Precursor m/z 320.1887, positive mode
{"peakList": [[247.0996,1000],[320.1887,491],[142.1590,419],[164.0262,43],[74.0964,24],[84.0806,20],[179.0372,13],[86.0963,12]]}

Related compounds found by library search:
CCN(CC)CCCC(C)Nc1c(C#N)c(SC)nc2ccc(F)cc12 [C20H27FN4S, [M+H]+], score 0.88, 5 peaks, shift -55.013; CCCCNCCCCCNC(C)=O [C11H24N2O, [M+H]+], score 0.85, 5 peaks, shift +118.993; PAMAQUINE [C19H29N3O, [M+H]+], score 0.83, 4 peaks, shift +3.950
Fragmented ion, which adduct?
[M+H]+
Formula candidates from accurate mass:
C18H26ClN3 (-0.3 ppm), C15H29NO4S (-1.0 ppm), C13H23F2N5O2 (-1.7 ppm), C16H30FNS2 (+3.3 ppm); 8 CHNOPSFCl formulas within 5 ppm
Which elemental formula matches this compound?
C18H26ClN3
Main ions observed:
247.0996 C14H16ClN2+, 164.0262 C9H7ClN+, 142.1590 C9H20N+
Which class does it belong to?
Organoheterocyclic compounds > Quinolines and derivatives > Aminoquinolines and derivatives
Structural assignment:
n1ccc(NC(C)CCCN(CC)CC)c2ccc(Cl)cc12
State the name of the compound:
Chloroquine
Instrument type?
Orbitrap ID-X
Energy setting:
NCE 20%
